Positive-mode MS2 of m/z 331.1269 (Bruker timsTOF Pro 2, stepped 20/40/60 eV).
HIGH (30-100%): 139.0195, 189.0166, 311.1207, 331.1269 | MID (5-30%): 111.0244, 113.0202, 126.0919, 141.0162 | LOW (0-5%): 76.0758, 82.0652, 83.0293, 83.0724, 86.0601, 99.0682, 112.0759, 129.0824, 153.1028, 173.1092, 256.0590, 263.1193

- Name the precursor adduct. [M+H]+
- Calculate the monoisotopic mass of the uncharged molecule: 330.1191
- Which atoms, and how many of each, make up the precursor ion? C15H18F3N2O3+
- Main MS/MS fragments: 311.1207 C15H17F2N2O3+, 189.0166 C8H4F3O2+, 139.0195 C7H4FO2+, 126.0919 C7H12NO+, 113.0202 C6H3F2+
- Give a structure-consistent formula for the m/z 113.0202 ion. C6H3F2+
- In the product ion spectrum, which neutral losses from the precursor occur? FH (hydrogen fluoride) to 311.1207
- What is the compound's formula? C15H17F3N2O3
- Calc. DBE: 7
- What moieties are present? amide, tertiary amine, benzene ring, morpholine, pyrrolidine, aryl fluoride
- Structure, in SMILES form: CN1CCOC2CN(C(=O)c3ccc(F)cc3OC(F)F)CC21
- What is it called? (4aS,7aR)-6-[2-(difluoromethoxy)-4-fluorobenzoyl]-4-methyl-octahydropyrrolo[3,4-b][1,4]oxazine
